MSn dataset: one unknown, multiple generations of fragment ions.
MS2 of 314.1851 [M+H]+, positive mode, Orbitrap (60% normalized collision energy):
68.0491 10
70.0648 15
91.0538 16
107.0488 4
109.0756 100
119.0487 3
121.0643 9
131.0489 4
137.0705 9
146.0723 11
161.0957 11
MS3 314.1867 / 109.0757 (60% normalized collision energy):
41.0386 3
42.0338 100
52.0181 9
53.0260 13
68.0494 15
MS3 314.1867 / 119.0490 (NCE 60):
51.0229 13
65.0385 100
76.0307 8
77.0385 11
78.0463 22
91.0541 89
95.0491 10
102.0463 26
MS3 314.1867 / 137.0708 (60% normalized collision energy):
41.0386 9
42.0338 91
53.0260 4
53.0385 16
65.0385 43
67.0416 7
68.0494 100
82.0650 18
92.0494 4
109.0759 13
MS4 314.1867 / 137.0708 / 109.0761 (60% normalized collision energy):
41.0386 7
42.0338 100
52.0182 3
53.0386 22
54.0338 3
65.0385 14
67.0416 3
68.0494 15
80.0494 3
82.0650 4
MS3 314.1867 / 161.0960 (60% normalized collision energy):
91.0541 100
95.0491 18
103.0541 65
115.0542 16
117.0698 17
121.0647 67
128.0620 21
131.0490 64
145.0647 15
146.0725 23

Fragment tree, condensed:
C18H24N3O2+, minus C12H15NO2 gives C6H9N2+
C18H24N3O2+, minus C10H17N3O gives C8H7O+
C18H24N3O2+, minus C11H15NO gives C7H9N2O+, minus CO gives C6H9N2+
C18H24N3O2+, minus C7H11N3O gives C11H13O+
- Formula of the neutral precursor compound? C18H23N3O2
- Inferred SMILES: COc1ccc(C2CCCN2C(=O)Cc2c(C)n[nH]c2C)cc1
